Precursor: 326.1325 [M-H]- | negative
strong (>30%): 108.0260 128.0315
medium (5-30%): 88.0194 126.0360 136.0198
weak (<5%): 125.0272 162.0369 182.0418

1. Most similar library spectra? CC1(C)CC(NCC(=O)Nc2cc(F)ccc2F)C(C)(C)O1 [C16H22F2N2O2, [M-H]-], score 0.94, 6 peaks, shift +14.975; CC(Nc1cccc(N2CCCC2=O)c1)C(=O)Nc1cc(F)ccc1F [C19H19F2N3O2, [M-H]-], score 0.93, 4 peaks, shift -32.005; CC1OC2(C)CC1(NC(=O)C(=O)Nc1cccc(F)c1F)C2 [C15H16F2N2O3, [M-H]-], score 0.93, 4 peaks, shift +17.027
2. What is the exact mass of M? 327.1394
3. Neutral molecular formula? C15H19F2N3O3
4. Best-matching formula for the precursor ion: C15H18F2N3O3-
5. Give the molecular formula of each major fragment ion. 128.0315 C6H4F2N-, 108.0260 C6H3FN-, 88.0194 C6H2N-
6. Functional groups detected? amide, alcohol, tertiary amine, benzene ring, piperidine, aryl fluoride
7. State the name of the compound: 1-{1-[(2,5-difluorophenyl)carbamoyl]ethyl}-3-hydroxypiperidine-3-carboxamide
8. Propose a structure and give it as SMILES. CC(C(=O)Nc1cc(F)ccc1F)N1CCCC(O)(C(N)=O)C1
9. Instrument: Bruker timsTOF Pro 2
10. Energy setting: 60 eV
11. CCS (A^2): 170.7
